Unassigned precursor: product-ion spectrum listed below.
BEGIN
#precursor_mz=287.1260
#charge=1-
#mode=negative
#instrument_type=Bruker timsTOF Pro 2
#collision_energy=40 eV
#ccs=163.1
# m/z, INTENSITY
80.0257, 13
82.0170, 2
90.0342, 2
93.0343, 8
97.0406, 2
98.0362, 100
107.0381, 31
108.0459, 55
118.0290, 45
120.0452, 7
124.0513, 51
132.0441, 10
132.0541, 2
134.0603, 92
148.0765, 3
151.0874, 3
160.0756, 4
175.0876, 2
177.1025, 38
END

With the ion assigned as [M-H]-, the free molecule has mass 287.1260 + 1.0073 = 288.1333.
formula_candidates=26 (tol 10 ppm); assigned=C13H16N6O2; error=-0.7 ppm; rdbe=9
Major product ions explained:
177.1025 C10H13N2O-, loss of C3H2N4O
134.0603 C8H8NO-, loss of C5H7N5O
132.0441 C8H6NO-, loss of C5H9N5O
118.0290 C7H4NO-, loss of C6H11N5O
108.0459 C6H6NO-, loss of C7H9N5O
Which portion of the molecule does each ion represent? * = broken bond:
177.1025 *N1CCN(c2ccccc2O)CC1
108.0459 *N(*)c1ccccc1O
Assigned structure n1cn(CC(=O)N2CCN(c3ccccc3O)CC2)nn1; molecular formula C13H16N6O2.
